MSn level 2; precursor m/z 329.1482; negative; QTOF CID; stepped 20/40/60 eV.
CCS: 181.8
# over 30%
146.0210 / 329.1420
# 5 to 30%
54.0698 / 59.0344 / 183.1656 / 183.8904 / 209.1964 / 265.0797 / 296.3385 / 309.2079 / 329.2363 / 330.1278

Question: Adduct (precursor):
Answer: [M-H]-
Question: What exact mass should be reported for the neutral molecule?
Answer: 330.1555
Question: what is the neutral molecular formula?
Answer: C16H21F3N2O2
Question: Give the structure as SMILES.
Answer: CC(O)(CNC(=O)c1ccncc1C(F)(F)F)C1CCCCC1
